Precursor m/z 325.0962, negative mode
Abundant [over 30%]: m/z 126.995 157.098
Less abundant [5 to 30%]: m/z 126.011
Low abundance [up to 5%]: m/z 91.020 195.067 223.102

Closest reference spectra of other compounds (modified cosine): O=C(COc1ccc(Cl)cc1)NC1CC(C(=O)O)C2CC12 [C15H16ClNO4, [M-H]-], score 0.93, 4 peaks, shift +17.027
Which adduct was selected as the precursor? [M-H]-
Exact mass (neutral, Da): 326.1033
Possible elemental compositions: C15H19ClN2O4 (+0.4 ppm), C11H20F2N4OS2 (-3.6 ppm), C21H14N2O2 (-6.3 ppm), C15H19ClF4O (-7.9 ppm); 62 CHNOPSFCl formulas within 10 ppm
Top-ranked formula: C15H19ClN2O4
Name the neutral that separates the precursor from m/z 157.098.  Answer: C8H5ClO2
Structure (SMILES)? CC(C(=O)O)N1CCN(C(=O)COc2ccc(Cl)cc2)CC1
Which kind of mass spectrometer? Bruker timsTOF Pro 2
Energy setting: 40 eV
CCS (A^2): 192.2
